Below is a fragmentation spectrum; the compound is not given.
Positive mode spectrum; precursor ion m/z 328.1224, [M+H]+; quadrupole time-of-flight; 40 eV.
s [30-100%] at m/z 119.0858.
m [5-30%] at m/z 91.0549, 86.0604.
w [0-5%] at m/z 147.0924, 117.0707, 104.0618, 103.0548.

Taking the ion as [M+H]+, the neutral mass is 328.1224 - 1.0073 = 327.1151 Da.
Accurate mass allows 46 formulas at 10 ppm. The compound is C15H21NO5S (+3.3 ppm, 6 rings plus double bonds).
Consistent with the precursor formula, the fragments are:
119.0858 C9H11+, loss of C6H11NO5S
117.0707 C9H9+, loss of C6H13NO5S
86.0604 C4H8NO+, loss of C11H14O4S
With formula C15H21NO5S, the structure that explains the spectrum is Cc1cc(C)c(S(=O)(=O)N2CCOCC2CC(=O)O)c(C)c1.
